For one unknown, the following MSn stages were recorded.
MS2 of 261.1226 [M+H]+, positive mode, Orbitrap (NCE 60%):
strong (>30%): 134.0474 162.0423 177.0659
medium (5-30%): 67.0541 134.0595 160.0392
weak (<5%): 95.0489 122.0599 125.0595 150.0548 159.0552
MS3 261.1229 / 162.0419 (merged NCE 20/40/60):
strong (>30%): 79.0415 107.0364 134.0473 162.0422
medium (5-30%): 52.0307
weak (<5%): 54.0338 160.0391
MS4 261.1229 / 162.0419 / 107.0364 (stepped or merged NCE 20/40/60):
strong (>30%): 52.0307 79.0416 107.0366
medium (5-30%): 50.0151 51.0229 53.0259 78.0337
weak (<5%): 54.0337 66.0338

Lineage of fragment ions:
C14H17N2O3+, minus C6H11O gives C8H6N2O2+, minus C2HNO gives C6H5NO+
formula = C14H16N2O3
smiles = COc1ccc2c(=O)n(CC3(O)CCC3)cnc2c1
